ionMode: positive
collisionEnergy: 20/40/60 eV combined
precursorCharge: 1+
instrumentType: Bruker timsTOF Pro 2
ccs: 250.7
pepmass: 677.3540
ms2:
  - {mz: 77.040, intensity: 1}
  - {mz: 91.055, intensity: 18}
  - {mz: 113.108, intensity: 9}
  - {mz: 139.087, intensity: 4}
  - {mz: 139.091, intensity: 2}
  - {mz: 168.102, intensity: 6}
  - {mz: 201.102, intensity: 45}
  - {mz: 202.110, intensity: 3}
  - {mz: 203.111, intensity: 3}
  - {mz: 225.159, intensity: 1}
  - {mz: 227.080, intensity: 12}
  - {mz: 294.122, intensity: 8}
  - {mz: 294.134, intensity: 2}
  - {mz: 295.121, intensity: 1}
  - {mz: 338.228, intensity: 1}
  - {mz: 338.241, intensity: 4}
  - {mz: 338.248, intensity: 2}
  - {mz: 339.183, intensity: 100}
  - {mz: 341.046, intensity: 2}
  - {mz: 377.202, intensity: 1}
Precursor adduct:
[2M+H]+
Give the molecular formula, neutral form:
C19H22N4O2
Fragmentation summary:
339.183 C19H23N4O2+; 294.122 C17H16N3O2+; 201.102 C12H13N2O+; 113.108 C6H13N2+; 91.055 C7H7+
RDB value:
11
Assigned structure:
CN(C)CC#CCNC(=O)Nc1cccn(Cc2ccccc2)c1=O
Substance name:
1-(1-benzyl-2-oxo-1,2-dihydropyridin-3-yl)-3-[4-(dimethylamino)but-2-yn-1-yl]urea
